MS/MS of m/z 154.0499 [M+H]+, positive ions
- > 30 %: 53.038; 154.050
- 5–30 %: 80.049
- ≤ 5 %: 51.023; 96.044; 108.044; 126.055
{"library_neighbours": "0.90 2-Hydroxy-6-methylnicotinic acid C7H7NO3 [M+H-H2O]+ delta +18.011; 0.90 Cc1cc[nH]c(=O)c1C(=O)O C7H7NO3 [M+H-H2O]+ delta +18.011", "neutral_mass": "153.0426", "candidate_formulas": "C7H7NO3 (+0.2 ppm), C5H9F2NS (+1.6 ppm)", "formula": "C7H7NO3", "fragments": "108.044 C6H6NO+; 80.049 C5H6N+", "smiles": "O=C(O)c1coc(C2CC2)n1", "instrument": "Orbitrap ID-X", "collision_energy": "NCE 20/45/60 merged"}
